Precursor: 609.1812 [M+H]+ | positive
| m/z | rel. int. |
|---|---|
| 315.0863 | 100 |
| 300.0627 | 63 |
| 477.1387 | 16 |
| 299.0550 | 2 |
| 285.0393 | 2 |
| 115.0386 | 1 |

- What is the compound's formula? C28H32O15
- Write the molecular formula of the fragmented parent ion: C28H33O15+
- Assign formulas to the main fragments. 477.1387 C23H25O11+, 315.0863 C17H15O6+, 300.0627 C16H12O6+
- Ring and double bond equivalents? 13
- What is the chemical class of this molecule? Isoflavonoids
- Biosynthetic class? Shikimates and Phenylpropanoids > Isoflavonoids
- Key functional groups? phenol, alcohol, methoxy, glycoside, benzene ring
- Which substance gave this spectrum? Kakkalide
- Any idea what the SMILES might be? COc1ccc(-c2coc3cc(OC4OC(COC5OCC(O)C(O)C5O)C(O)C(O)C4O)c(OC)c(O)c3c2=O)cc1
- Source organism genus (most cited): Pueraria
- Instrument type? Orbitrap ID-X
- CE: merged NCE 15/20/60
